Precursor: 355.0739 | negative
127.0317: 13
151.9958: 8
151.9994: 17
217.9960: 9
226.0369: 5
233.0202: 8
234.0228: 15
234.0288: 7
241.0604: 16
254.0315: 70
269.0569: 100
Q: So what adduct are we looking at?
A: [M+HCOO]-
Q: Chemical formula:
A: C12H14F4N2OS
Q: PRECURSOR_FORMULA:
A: C13H15F4N2O3S-
Q: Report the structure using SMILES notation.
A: CSc1ccc(NCC(=O)N(C)CC(F)(F)F)cc1F
Q: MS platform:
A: Bruker timsTOF Pro 2
Q: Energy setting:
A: stepped 20/40/60 eV
Q: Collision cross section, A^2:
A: 173.9
